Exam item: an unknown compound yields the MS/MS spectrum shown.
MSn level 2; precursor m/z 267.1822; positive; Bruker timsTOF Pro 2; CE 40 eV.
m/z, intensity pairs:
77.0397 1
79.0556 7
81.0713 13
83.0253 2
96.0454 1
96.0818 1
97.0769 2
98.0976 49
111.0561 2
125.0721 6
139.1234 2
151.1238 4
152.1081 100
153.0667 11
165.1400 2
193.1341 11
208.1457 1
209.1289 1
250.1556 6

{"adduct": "[M+H]+", "formula": "C13H22N4O2", "groups": "amide; primary amine; piperidine", "smiles": "Cc1noc(CCCC(=O)N2CCCCC2CN)n1"}
